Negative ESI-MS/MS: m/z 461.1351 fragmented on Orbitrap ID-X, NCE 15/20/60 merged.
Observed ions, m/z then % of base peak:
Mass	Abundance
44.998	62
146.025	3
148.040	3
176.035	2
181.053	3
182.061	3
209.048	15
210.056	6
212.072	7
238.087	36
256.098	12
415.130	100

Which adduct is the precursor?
[M+HCOO]-
Neutral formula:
C24H20N2O5
Give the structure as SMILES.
O=C1c2ccccc2Oc2ccc(C(=O)NCc3ccc4c(c3)OCO4)cc2N1CC
Compound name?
N-(1,3-BENZODIOXOL-5-YLMETHYL)-10-ETHYL-11-OXO-10,11-DIHYDRODIBENZO[B,F][1,4]OXAZEPINE-8-CARBOXAMIDE
